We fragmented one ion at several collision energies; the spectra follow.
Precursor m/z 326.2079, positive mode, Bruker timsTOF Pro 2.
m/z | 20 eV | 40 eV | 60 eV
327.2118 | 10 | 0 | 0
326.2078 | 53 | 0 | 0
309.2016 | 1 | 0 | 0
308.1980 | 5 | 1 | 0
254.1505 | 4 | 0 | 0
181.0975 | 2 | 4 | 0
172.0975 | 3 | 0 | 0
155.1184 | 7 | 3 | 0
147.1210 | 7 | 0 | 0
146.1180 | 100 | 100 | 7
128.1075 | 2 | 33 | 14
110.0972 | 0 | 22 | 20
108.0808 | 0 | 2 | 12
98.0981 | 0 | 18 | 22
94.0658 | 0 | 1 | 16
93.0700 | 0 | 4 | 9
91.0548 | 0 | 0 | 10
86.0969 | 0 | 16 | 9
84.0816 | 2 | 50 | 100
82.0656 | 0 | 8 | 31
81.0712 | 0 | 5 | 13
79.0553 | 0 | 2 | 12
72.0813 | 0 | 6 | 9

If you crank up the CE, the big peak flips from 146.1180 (C7H16NO2+) to 84.0816 (C5H10N+).
Adduct: [M+H]+
Fragments: 146.1180 C7H16NO2+, 128.1075 C7H14NO+, 110.0972 C7H12N+, 108.0808 C7H10N+, 98.0981 C6H12N+, 94.0658 C6H8N+, 86.0969 C5H12N+, 84.0816 C5H10N+
Formula: C16H27N3O4
Smiles: Cc1noc(C)c1CCCNC(=O)N1CC(CO)OC(C)(C)C1
Name: N-[3-(3,5-dimethyl-1,2-oxazol-4-yl)propyl]-6-(hydroxymethyl)-2,2-dimethylmorpholine-4-carboxamide
